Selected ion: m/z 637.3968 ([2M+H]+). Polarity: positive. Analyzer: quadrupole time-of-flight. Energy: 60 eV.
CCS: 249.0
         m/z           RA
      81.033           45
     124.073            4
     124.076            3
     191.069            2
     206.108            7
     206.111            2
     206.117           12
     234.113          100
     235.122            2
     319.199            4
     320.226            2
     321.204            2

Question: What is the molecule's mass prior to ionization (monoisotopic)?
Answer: 318.1943
Question: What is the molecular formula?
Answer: C18H26N2O3
Question: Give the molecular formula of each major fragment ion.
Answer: 234.113 C13H16NO3+, 206.117 C12H16NO2+, 81.033 C5H5O+
Question: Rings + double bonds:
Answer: 7
Question: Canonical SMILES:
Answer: c1(CN2CCCCC2)ccc(C(=O)N2CCOC3CCCC32)o1
